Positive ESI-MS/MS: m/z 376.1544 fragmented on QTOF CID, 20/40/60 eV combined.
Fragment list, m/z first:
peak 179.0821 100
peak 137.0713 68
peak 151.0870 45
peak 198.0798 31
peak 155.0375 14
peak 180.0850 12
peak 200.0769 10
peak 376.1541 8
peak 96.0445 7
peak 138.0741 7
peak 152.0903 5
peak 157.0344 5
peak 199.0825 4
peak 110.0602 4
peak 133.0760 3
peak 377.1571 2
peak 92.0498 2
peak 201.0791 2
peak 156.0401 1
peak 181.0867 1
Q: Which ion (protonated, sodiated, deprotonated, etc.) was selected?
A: [M+H]+
Q: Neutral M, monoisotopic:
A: 375.1462
Q: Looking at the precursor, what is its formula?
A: C18H23ClN5O2+
Q: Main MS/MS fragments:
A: 198.0798 C9H13ClN3+; 179.0821 C9H11N2O2+; 155.0375 C7H8ClN2+; 151.0870 C8H11N2O+; 137.0713 C7H9N2O+
Q: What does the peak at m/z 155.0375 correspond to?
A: C7H8ClN2+
Q: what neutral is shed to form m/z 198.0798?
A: C9H10N2O2
Q: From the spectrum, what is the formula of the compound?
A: C18H22ClN5O2
Q: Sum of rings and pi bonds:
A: 10
Q: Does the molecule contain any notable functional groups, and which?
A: amide; aniline nitrogen; pyridine; piperazine; pyrimidine; aryl chloride
Q: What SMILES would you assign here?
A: Cc1nc(C)c(CCC(=O)N2CCN(c3ccc(Cl)cn3)CC2)c(=O)[nH]1
